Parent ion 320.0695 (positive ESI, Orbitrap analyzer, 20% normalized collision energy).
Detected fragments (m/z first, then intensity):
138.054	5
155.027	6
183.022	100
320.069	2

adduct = [M+H]+
candidate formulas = C12H15FNO6P (+0.4 ppm), C11H17ClF3NO2S (+0.5 ppm), C14H13N3O4S (-1.4 ppm), C11H11F2N3O6 (+2.0 ppm), C13H11FN5O2P (-3.8 ppm); 34 CHNOPSFCl formulas within 5 ppm
formula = C14H13N3O4S
smiles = Cc1cc(=O)nc(SCC(=O)Nc2ccc3c(c2)OCO3)[nH]1
